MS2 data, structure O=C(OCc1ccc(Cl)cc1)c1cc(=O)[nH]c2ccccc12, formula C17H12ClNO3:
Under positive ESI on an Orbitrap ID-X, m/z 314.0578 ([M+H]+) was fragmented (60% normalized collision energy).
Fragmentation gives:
180.022:4 145.053:9[C9H7NO+] 144.045:3[C9H6NO+] 125.016:100[C7H6Cl+] 117.058:3[C8H7N+] 116.050:6[C8H6N+] 89.039:2[C7H5+]
